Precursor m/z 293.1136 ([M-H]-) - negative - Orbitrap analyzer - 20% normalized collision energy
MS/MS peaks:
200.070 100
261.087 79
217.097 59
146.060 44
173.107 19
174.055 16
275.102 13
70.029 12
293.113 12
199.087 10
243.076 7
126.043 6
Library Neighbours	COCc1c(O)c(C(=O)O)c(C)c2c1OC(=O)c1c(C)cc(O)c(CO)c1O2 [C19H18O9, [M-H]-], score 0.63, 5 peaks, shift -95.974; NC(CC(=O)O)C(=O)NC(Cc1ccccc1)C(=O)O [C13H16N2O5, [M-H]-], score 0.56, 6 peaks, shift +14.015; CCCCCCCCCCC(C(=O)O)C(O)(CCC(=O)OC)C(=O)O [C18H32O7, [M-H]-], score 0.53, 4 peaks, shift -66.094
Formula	C14H18N2O5
Precursor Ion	C14H17N2O5-
Fragments	275.102 C14H15N2O4-, 261.087 C13H13N2O4-, 217.097 C12H13N2O2-, 200.070 C12H10NO2-, 174.055 C10H8NO2-, 173.107 C11H13N2-, 146.060 C9H8NO-, 70.029 C3H4NO-
Neutral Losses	H2O (water) to 275.102; CH4O (methanol) to 261.087
Name	aspartame
Smiles	OC(=O)CC(N)C(=O)NC(Cc1ccccc1)C(=O)OC
